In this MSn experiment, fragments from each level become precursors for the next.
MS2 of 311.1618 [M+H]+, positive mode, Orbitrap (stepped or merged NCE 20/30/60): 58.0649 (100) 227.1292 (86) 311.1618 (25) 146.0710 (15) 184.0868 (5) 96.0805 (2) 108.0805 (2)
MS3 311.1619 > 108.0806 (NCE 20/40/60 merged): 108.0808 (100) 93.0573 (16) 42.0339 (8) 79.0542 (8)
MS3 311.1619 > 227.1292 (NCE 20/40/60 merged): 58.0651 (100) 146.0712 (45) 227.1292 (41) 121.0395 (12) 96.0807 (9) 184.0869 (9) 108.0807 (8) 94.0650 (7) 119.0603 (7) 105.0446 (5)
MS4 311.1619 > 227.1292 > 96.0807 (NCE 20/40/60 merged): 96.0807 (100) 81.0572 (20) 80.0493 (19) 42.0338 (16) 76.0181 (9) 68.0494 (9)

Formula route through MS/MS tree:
C16H19N6O+ -(C9H9N5O)-> C7H10N+
C16H19N6O+ -(C3H4N2O)-> C13H15N4+ -(C7H5N3)-> C6H10N+
Question: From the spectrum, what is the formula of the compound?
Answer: C16H18N6O
Question: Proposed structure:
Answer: Cc1nnc(CN2CC3CN(c4ccc(C#N)cn4)CC3C2)o1
